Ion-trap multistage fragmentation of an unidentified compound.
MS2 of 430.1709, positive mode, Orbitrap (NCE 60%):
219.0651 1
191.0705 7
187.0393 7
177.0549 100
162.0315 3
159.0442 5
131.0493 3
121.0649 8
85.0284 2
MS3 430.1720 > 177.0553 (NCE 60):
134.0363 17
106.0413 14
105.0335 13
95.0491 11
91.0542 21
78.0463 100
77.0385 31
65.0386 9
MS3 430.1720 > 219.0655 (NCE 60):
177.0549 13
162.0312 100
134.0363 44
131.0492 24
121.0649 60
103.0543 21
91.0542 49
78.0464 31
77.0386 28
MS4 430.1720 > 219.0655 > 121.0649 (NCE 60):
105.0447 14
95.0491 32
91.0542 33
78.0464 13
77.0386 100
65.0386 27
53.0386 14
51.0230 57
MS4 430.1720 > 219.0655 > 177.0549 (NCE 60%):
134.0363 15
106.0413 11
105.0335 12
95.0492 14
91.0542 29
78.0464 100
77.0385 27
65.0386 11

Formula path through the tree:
C19H28NO10+ -(C9H19NO7)-> C10H9O3+
C19H28NO10+ -(C7H17NO6)-> C12H11O4+ -(C4H2O3)-> C8H9O+
C19H28NO10+ -(C7H17NO6)-> C12H11O4+ -(C2H2O)-> C10H9O3+
Adduct	[M+NH4]+
Formula	C19H24O10
Smiles	COC(=O)CCc1cc2ccoc2c(OC)c1OC1OC(CO)C(O)C(O)C1O
Name	Cnidioside B methyl ester
